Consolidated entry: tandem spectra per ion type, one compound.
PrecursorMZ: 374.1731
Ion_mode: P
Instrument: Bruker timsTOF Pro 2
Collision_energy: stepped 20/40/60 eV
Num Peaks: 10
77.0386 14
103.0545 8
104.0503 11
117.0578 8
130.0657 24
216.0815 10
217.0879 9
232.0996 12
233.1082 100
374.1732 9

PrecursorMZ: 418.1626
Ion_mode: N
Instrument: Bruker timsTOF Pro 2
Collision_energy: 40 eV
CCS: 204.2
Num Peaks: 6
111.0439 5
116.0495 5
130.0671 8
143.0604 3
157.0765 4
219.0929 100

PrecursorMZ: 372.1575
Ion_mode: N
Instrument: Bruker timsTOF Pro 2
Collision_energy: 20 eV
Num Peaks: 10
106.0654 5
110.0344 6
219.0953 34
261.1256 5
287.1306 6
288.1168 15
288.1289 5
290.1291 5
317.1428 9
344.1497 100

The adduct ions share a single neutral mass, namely 373.1658 from 374.1731 as [M+H]+; 373.1644 from 418.1626 as [M+HCOO]-; 373.1648 from 372.1575 as [M-H]-.
Anyone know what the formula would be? C20H19N7O. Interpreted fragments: from the [M-H]- precursor, 290.1291 C18H16N3O-. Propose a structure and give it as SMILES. CN(Cc1cn(-c2ccccc2)nc1-c1ccccc1)C(=O)Cn1cnnn1.
